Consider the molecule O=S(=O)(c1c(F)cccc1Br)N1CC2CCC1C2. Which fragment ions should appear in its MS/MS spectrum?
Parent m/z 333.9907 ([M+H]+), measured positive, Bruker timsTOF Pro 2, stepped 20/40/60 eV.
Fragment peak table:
68.051 5
77.040 4
79.055 17
81.071 41
94.022 20
96.081 6
152.934 3
160.940 14
172.940 60
188.935 34
200.947 19
220.908 3
236.902 69
253.929 7
265.929 100
333.991 37
